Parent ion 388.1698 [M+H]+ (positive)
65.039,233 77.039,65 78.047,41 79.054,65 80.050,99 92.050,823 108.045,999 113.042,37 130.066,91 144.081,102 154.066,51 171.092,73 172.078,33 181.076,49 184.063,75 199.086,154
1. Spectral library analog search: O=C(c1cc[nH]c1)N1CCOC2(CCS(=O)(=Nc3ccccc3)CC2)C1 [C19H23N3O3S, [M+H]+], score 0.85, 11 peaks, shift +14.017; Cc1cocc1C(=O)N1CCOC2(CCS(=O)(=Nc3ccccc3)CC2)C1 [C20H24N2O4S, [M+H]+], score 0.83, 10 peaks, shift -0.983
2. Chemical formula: C20H25N3O3S
3. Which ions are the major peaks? 199.086 C12H11N2O+; 108.045 C6H6NO+; 92.050 C6H6N+; 80.050 C5H6N+; 65.039 C5H5+
4. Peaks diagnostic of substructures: 77.039 = phenyl
5. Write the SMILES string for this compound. c1ccccc1N=S1(=O)CCC2(CC1)CN(C(=O)c1c[nH]cc1C)CCO2
6. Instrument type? Bruker timsTOF Pro 2
7. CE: 60 eV
8. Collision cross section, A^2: 193.7
